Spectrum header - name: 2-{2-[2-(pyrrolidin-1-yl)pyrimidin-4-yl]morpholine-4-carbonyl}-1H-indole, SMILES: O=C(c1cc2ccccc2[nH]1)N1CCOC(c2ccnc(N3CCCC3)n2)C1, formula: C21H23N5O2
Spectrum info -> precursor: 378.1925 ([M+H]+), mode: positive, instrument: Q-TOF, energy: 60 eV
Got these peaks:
89.039 : 26
108.056 : 8 [C5H6N3+]
116.050 : 41 [C8H6N+]
122.072 : 7 [C6H8N3+]
143.061 : 6 [C9H7N2+]
144.045 : 100 [C9H6NO+]
150.067 : 31 [C7H8N3O+]
162.103 : 7 [C9H12N3+]
164.119 : 12 [C9H14N3+]
187.087 : 9 [C11H11N2O+]
190.098 : 7 [C10H12N3O+]
192.114 : 18 [C10H14N3O+]
